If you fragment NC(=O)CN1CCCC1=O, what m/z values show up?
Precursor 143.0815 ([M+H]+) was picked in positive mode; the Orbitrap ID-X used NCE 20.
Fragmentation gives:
30-100%	98.0598
5-30%	126.0548
0-5%	70.0649
